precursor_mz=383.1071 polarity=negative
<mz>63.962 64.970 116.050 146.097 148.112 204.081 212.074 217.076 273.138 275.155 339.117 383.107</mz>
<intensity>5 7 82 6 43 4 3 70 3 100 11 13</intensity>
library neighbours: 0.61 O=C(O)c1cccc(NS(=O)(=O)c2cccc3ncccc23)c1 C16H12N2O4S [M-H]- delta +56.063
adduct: [M-H]-
formula: C20H20N2O4S
precursor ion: C20H19N2O4S-
smiles: CCCCN(c1ccccc1C(=O)O)S(=O)(=O)c1cccc2cccnc12
instrument: Orbitrap ID-X
collision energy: NCE 20/30/60 merged
